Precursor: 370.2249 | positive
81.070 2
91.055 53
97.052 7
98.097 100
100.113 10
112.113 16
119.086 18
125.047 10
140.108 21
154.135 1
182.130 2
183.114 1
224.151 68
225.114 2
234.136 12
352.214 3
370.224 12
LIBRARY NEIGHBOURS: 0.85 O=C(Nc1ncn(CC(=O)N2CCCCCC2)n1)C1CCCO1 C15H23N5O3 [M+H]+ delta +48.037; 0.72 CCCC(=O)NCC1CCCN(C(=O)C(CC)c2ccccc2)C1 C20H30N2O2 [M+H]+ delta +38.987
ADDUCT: [M+H]+
FORMULA: C20H27N5O2
PRECURSOR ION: C20H28N5O2+
FRAGMENTS: 224.151 C10H18N5O+, 98.097 C6H12N+, 91.055 C7H7+
SMILES: CCC(C(=O)Nc1ncn(CC(=O)N2CCCCCC2)n1)c1ccccc1
INSTRUMENT: Bruker timsTOF Pro 2
COLLISION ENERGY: 40 eV
CCS: 200.3
